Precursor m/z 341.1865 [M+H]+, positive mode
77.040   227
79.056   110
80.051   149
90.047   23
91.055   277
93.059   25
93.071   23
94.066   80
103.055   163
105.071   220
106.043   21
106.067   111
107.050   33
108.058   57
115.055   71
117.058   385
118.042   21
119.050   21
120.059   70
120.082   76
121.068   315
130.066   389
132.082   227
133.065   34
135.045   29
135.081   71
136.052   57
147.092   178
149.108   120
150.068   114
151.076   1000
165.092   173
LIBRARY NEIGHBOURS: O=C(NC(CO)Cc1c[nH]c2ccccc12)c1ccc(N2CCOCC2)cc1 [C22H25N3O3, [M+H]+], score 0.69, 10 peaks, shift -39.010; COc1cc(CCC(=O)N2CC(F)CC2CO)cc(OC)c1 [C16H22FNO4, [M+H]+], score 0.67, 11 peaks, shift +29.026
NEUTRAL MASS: 340.1787
FORMULA: C20H24N2O3
FRAGMENTS: 151.076 C9H11O2+, 130.066 C9H8N+, 117.058 C8H7N+
DIAGNOSTIC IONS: 91.055 = benzyl/tropylium, 77.040 = phenyl
GROUPS: amide; methoxy; benzene ring; pyridine; pyrrolidine
SMILES: C1CCC(c2cccnc2)N1C(=O)CCc1cc(OC)cc(OC)c1
NAME: 3-(3,5-dimethoxyphenyl)-1-[2-(pyridin-3-yl)pyrrolidin-1-yl]propan-1-one
INSTRUMENT: Bruker timsTOF Pro 2
COLLISION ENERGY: 60 eV
CCS: 176.6
